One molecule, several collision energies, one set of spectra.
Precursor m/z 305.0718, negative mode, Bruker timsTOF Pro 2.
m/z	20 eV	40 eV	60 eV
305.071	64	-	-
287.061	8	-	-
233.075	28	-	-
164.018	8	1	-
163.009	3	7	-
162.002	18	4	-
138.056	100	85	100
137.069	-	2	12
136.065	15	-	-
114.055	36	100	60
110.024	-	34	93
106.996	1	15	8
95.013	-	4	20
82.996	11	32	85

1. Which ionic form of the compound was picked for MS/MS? [M-H]-
2. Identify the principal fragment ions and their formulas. 114.055 C5H8NO2-; 110.024 C5H4NO2-; 95.013 C5H3O2-; 82.996 C4H3S-
3. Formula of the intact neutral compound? C13H14N4O3S
4. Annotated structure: O=C(O)C1CCCN1C(=O)c1cn(Cc2cccs2)nn1
